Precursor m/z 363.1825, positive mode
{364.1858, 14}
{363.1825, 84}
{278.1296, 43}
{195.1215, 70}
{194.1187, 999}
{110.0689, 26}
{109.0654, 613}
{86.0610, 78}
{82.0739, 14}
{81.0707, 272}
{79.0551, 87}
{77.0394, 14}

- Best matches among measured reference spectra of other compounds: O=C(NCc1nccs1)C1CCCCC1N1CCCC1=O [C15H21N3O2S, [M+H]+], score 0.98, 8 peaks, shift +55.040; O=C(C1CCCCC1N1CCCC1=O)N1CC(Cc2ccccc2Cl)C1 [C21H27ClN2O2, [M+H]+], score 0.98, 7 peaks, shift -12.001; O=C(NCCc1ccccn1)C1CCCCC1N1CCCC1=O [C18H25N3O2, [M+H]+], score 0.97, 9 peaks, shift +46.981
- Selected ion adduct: [M+H]+
- Which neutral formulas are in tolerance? C20H27ClN2O2 (-2.4 ppm), C21H22N4O2 (+2.6 ppm), C10H28ClFN8OS (-7.5 ppm), C11H26N10S2 (-8.6 ppm); 65 CHNOPSFCl formulas within 10 ppm
- Neutral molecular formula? C21H22N4O2
- Major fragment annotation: 194.1187 C11H16NO2+; 109.0654 C7H9O+; 81.0707 C6H9+
- Determine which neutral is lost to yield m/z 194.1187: C10H7N3
- Molecular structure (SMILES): N#Cc1cc(NC(=O)C2CCCCC2N2CCCC2=O)nc2ccccc12
- MS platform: Bruker timsTOF Pro 2
- Collision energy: 20/40/60 eV combined
- Collision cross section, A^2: 188.9
